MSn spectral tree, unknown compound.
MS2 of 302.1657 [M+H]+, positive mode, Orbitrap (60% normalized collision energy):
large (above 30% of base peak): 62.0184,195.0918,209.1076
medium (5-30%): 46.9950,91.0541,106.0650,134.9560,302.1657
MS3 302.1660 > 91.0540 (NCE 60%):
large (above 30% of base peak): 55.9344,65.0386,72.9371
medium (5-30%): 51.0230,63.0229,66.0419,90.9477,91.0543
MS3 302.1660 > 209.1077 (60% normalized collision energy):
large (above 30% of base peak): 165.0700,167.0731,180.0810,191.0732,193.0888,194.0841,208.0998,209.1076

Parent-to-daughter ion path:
C20H20N3+ -(C6H7N)-> C14H13N2+
formula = C20H19N3
smiles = CC1=CC(=C(c2ccc(N)cc2)c2ccc(N)cc2)C=CC1=N
